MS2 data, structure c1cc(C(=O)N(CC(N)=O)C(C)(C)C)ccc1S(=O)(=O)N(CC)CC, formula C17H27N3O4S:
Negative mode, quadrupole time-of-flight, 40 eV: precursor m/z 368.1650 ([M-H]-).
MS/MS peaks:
Mz = [64.970, 98.012, 136.042, 136.045, 139.994, 148.040, 155.081, 191.046, 196.006, 212.071, 212.076, 212.081];
RelativeIntensity = [13, 32, 12, 24, 75, 100, 30, 8, 36, 9, 13, 14];
Collision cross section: 187.6
